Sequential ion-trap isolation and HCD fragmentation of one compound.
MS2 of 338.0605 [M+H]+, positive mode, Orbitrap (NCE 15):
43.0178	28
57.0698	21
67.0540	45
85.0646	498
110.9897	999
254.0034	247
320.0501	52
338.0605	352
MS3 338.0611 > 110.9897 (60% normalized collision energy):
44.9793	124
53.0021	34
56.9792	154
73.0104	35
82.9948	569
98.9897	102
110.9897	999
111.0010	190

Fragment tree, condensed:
C16H17ClNO3S+ -(C11H14ClNO2)-> C5H3OS+
Q: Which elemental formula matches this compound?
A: C16H16ClNO3S
Q: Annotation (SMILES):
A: O=C(Nc1cc(Cl)ccc1OCC1CCCO1)c1cccs1
